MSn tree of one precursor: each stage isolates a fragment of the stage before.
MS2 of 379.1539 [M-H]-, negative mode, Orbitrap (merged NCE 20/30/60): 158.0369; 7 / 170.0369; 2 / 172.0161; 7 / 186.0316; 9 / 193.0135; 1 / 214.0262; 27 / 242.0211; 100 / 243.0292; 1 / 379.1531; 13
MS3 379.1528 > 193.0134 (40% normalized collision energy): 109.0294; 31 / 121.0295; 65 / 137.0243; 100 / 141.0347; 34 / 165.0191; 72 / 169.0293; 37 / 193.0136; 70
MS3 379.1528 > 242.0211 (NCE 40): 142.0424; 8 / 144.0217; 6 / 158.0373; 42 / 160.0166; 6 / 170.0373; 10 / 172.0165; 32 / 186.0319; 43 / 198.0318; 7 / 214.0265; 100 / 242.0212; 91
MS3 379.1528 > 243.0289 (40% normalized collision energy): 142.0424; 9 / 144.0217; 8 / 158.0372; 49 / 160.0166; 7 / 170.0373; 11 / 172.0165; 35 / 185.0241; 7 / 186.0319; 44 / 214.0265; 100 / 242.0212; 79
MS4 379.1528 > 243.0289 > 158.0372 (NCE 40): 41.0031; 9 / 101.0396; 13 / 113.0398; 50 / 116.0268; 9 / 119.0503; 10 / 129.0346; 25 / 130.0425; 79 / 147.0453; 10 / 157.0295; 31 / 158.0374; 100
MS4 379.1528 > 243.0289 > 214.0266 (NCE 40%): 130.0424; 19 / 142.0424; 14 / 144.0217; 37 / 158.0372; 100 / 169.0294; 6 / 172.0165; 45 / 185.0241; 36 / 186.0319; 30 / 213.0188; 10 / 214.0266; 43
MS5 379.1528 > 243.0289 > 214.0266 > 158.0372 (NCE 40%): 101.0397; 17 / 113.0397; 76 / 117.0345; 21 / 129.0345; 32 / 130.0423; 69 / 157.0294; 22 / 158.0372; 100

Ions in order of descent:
C23H23O5- -(C10H17)-> C13H6O5-
C23H23O5- -(C10H16)-> C13H7O5- -(CHO)-> C12H6O4- -(C2O2)-> C10H6O2-
{"formula": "C23H24O5", "class": "Benzopyrans / 1-benzopyrans", "name": "7-[(2E)-3,7-dimethylocta-2,6-dienoxy]-1,3-dihydroxyxanthen-9-one", "smiles": "CC(C)=CCCC(C)=CCOc1ccc2oc3cc(O)cc(O)c3c(=O)c2c1", "main_genus": "Cratoxylum"}
